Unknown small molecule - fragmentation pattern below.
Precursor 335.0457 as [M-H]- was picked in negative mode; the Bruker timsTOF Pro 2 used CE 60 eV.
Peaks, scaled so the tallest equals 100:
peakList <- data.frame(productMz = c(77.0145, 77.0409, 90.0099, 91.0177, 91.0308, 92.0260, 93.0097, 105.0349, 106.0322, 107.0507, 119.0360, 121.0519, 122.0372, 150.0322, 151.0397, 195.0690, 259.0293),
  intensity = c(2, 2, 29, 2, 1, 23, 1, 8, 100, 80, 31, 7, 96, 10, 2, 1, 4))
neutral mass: 336.0528
formula: C13H12N4O5S
smiles: Cc1cc(C(=O)O)c(O)c(S(=O)(=O)Nc2nn(C)cc2C#N)c1
